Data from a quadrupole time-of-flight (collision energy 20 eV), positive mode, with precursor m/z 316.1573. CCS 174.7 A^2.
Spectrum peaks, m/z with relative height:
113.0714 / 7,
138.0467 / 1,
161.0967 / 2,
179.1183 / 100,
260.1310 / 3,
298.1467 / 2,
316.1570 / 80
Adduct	[M+H]+
Formula	C16H18FN5O
Smiles	CCc1nnc(CC2CCC(Nc3ncc(C#N)cc3F)C2)o1
